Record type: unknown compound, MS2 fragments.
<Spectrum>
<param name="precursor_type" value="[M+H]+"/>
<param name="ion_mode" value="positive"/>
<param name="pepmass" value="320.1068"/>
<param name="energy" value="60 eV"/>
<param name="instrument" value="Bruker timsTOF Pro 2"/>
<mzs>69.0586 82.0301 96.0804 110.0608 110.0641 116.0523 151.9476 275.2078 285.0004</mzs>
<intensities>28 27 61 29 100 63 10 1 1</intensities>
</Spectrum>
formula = C15H17N3O3S
smiles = N1CC2C(CCCN2S(=O)(=O)c2ccc(C#N)c(C)c2)C1=O
